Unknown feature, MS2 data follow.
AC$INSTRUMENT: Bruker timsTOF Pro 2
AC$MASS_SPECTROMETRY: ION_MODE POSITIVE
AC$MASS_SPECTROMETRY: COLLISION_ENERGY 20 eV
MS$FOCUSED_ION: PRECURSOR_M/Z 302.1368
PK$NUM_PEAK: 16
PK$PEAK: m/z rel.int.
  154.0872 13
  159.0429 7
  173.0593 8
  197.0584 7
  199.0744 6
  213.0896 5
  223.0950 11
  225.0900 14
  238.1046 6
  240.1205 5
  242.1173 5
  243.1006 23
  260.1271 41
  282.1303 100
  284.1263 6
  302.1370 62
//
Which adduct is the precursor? [M+H]+. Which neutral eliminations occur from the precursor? H2O (water) to 284.1263; FH (hydrogen fluoride) to 282.1303; C2H2O (ketene) to 260.1271. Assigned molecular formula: C15H18F3NO2. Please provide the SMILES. CC(=O)NCC1(c2cccc(C(F)(F)F)c2)CCOCC1.
